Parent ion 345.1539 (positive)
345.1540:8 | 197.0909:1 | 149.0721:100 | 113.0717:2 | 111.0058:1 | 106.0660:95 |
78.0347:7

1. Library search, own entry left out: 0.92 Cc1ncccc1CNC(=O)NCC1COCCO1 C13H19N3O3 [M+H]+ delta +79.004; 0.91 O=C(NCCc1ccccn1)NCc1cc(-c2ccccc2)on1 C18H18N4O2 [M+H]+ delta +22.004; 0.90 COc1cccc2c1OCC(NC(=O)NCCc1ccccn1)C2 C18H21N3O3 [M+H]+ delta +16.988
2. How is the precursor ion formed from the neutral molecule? [M+H]+
3. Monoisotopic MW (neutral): 344.1460
4. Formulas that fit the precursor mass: C10H25FN6O2S2 (+0.5 ppm), C12H20F4N4O3 (-1.5 ppm), C15H19F3N4O2 (+1.8 ppm), C13H30ClN2O2PS (+3.5 ppm), C15H31Cl2O2P (+8.0 ppm); 65 CHNOPSFCl formulas within 10 ppm
5. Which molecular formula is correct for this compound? C15H19F3N4O2
6. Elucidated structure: CC(NC(=O)N1CCN(C(=O)CC(F)(F)F)CC1)c1ccccn1
7. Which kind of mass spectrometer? Bruker timsTOF Pro 2
8. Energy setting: stepped 20/40/60 eV
9. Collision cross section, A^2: 167.6
